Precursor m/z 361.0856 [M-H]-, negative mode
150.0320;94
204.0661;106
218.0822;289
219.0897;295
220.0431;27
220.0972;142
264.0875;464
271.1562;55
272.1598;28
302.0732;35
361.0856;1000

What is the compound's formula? C17H18N2O5S
Substructures: carboxylic acid; amide; methoxy; benzene ring; pyrrolidine; thiazole
SMILES: c1cc(OCc2cscn2)c(OC)cc1C(=O)N1CCCC1C(=O)O
Can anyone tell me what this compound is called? 1-{3-methoxy-4-[(1,3-thiazol-4-yl)methoxy]benzoyl}pyrrolidine-2-carboxylic acid
MS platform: Bruker timsTOF Pro 2
Which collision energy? 20 eV
CCS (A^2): 176.8
